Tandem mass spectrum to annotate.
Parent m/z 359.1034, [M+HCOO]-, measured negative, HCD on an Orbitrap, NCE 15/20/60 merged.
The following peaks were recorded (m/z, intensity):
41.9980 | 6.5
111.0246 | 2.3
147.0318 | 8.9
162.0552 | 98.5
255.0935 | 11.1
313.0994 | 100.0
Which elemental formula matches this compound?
C17H15FN2O3
What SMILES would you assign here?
O=C(COc1cccc2c1CCNC2=O)Nc1ccc(F)cc1
